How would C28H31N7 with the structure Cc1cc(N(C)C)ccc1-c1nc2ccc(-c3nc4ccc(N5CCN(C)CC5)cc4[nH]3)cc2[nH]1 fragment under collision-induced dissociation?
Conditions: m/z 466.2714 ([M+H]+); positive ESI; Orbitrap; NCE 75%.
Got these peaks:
58.065	36
70.065	28
72.081	28
106.065	15
131.060	28
133.076	26
352.157	15
367.180	18
379.169	23
391.168	36
393.183	53
395.199	38
407.199	19
409.218	18
450.242	100
